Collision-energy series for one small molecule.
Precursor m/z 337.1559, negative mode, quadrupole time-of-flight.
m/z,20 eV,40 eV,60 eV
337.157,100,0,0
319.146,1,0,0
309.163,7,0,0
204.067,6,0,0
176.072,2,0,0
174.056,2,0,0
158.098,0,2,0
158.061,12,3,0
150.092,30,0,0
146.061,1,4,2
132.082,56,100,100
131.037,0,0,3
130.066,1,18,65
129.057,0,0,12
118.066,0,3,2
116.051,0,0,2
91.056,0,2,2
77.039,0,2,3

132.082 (C9H10N-) becomes the base peak at high energy, while 337.157 (C20H21N2O3-) holds that role at low energy.
PRECURSOR_TYPE: [M-H]-
Peak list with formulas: 158.061 C10H8NO-; 150.092 C9H12NO-; 132.082 C9H10N-; 130.066 C9H8N-
Formula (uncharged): C20H22N2O3
Any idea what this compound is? N'-benzyl-N-(2,3-dihydro-1H-inden-5-yl)-N'-(2-hydroxyethyl)ethanediamide
2D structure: O=C(Nc1ccc2c(c1)CCC2)C(=O)N(CCO)Cc1ccccc1
